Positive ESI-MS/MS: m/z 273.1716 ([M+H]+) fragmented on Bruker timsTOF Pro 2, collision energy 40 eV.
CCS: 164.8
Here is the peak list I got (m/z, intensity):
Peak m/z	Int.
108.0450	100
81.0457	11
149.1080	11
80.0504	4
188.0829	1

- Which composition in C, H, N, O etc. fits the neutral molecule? C15H20N4O
- SMILES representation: Cc1[nH]ccc1C(=O)NCc1ccn(C2CCCC2)n1
- Name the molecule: N-[(1-cyclopentyl-1H-pyrazol-3-yl)methyl]-2-methyl-1H-pyrrole-3-carboxamide
